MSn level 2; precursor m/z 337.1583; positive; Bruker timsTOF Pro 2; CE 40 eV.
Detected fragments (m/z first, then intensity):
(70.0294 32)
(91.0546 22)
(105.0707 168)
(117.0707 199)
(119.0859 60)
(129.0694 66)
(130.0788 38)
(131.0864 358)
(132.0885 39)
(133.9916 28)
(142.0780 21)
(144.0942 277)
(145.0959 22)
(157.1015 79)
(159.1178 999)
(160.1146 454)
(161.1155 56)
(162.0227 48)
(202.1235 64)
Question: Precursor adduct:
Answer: [M+H]+
Question: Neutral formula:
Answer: C17H24N2O3S
Question: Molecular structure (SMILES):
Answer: c1ccc(C(C)C)c2c1CN(C(=O)N1CCS(=O)(=O)CC1)CC2
